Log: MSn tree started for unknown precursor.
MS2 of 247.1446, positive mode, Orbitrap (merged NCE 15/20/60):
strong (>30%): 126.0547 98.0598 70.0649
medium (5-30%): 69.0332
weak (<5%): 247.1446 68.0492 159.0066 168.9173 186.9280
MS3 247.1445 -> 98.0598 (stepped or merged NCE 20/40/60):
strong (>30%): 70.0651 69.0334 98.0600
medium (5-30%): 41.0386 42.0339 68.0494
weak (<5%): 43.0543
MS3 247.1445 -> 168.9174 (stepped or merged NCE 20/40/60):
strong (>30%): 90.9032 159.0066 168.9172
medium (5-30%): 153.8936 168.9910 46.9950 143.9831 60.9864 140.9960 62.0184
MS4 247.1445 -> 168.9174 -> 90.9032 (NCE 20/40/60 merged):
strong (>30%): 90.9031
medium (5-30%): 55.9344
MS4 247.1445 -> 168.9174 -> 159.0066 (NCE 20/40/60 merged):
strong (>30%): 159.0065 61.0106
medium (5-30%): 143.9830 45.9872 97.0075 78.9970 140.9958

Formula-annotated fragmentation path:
C14H19N2O2+ -(C9H11NO)-> C5H8NO+
Question: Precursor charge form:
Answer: [M+H]+
Question: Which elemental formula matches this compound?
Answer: C14H18N2O2
Question: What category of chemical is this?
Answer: Amino acids, peptides, and analogues
Question: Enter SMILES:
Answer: Cc1cccc(C)c1NC(=O)CN1CCCC1=O
Question: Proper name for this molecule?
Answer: Nefiracetam
